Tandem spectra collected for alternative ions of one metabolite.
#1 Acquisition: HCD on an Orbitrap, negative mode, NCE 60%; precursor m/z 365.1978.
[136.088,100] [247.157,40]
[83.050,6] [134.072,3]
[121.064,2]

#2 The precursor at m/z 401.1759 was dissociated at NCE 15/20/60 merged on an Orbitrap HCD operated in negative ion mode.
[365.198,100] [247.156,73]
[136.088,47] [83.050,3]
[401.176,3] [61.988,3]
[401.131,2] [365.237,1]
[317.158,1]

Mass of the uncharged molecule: 366.2051 from 365.1978 as [M-H]-; 366.2065 from 401.1759 as [M+Cl]-.
1. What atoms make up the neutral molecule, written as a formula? C21H26N4O2
2. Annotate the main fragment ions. from the [M-H]- precursor, 247.157 C13H19N4O-; 136.088 C7H10N3-; 83.050 C5H7O-
3. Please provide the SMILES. c1(NC(=O)C2CCCN(C(=O)Cc3ccccc3)C2)c2c(nn1C)CCC2
